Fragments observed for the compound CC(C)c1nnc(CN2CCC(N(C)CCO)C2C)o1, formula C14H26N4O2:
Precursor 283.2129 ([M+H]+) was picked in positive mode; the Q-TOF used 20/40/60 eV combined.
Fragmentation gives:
> 84.082:0.03 = C5H10N+
> 86.061:0.15 = C4H8NO+
> 88.076:0.04 = C4H10NO+
> 96.081:0.42 = C6H10N+
> 98.097:0.04 = C6H12N+
> 100.076:0.03 = C5H10NO+
> 114.092:0.10 = C6H12NO+
> 128.107:0.09 = C7H14NO+
> 143.118:0.05 = C7H15N2O+
> 156.126:0.06 = C8H16N2O+
> 171.150:1.00 = C9H19N2O+
> 208.145:0.14 = C11H18N3O+
> 283.213:0.26 = C14H27N4O2+
